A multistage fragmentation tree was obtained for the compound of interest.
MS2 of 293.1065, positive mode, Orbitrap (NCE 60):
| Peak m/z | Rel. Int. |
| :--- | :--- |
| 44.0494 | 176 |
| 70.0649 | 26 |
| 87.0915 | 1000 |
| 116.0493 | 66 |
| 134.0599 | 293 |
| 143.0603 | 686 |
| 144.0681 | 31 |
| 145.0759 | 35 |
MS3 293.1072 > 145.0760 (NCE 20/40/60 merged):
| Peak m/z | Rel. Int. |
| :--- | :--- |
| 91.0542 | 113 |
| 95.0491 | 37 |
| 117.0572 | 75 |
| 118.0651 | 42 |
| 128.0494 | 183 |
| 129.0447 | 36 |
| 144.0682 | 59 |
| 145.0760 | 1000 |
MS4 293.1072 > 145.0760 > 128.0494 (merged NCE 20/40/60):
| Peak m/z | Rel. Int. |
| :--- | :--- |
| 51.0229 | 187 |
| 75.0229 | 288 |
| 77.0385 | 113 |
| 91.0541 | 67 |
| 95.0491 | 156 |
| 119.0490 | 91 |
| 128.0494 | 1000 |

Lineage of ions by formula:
C13H17N4O2S+ -(C4H8N2O2S)-> C9H9N2+ -(H3N)-> C9H6N+
1. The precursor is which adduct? [M+H]+
2. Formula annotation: C13H16N4O2S
3. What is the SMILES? O=S(=O)(Nc1cccc2cccnc12)N1CCNCC1
